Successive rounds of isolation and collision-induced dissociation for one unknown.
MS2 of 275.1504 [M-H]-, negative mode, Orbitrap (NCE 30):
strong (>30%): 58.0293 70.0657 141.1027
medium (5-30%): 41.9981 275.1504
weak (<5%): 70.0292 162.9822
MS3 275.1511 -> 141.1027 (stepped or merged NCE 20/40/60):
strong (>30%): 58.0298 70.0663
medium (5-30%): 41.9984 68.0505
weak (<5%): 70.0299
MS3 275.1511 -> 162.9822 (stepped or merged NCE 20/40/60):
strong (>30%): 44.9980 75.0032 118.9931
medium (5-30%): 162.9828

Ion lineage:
C14H19N4O2- -(C7H6N2O)-> C7H13N2O-
Q: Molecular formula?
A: C14H20N4O2
Q: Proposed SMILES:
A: CC(=O)N1CCCN(C(=O)Nc2ccncc2C)CC1
